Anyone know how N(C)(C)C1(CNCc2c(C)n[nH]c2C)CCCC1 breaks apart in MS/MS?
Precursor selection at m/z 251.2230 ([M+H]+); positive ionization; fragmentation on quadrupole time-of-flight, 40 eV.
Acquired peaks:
68.0499|4%; 81.0705|7%; 98.0969|11%; 109.0763|100%; 126.1282|17%
Collision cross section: 157.5
